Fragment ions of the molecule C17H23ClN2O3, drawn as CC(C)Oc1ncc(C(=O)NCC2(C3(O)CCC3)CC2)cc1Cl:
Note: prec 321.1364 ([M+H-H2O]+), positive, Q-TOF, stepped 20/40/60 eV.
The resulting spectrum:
321.138 [0.11] "C17H22ClN2O2+"; 279.090 [0.05] "C14H16ClN2O2+"; 198.032 [0.24] "C9H9ClNO2+"; 173.012 [0.03] "C6H6ClN2O2+"; 155.986 [1.00] "C6H3ClNO2+"; 127.991 [0.19] "C5H3ClNO+"; 124.113 [0.04] "C8H14N+"; 107.086 [0.21] "C8H11+"; 105.071 [0.03] "C8H9+"; 99.996 [0.04] "C4H3ClN+"; 91.055 [0.09] "C7H7+"; 79.055 [0.07] "C6H7+"; 77.039 [0.03] "C6H5+"; 72.984 [0.09]
Ion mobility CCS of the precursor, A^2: 182.2
